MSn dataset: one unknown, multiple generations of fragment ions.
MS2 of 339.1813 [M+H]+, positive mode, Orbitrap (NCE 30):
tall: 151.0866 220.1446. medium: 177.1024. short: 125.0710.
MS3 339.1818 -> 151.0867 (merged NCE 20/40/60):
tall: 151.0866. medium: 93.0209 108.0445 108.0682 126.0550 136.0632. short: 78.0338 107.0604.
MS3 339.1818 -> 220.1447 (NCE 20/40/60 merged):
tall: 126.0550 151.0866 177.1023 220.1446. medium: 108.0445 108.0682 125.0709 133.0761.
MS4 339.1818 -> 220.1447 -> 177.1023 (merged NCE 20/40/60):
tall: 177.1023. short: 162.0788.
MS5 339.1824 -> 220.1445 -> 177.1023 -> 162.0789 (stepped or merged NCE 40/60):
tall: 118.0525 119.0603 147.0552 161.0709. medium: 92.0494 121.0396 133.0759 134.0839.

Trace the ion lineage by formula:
C19H23N4O2+ -(C11H12N2O)-> C8H11N2O+
C19H23N4O2+ -(C7H5NO)-> C12H18N3O+ -(C2H5N)-> C10H13N2O+ -(CH3)-> C9H10N2O+
Question: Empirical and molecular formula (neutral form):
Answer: C19H22N4O2
Question: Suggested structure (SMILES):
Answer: COc1ccnc(N2CCN(C(C)c3nc4ccccc4o3)CC2)c1
